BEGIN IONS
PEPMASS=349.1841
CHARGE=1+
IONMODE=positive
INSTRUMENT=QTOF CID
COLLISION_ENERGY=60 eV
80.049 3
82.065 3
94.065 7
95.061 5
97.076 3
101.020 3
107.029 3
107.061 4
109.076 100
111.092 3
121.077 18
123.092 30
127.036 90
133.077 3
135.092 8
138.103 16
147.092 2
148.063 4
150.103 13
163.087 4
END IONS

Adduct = [M+H]+
Formula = C18H22F2N4O
Smiles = Cc1c(C2CNCC2C(=O)N(C)Cc2ccc(F)cc2F)cnn1C
